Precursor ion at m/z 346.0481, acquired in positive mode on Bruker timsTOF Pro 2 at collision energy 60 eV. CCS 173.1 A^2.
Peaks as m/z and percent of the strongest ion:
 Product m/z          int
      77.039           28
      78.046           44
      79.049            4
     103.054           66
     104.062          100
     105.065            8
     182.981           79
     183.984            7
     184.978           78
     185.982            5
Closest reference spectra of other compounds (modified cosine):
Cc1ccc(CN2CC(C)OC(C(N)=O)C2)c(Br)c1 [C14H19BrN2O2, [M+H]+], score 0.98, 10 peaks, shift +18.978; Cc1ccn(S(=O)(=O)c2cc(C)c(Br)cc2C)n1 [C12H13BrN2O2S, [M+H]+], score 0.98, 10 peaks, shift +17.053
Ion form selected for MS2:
[M+H]+
Which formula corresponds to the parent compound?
C14H20BrNO2S
Parent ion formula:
C14H21BrNO2S+
What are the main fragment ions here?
182.981 C8H8Br+; 104.062 C8H8+; 103.054 C8H7+
Molecular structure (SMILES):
Cc1cc(CNCC2(CS(C)(=O)=O)CC2)ccc1Br
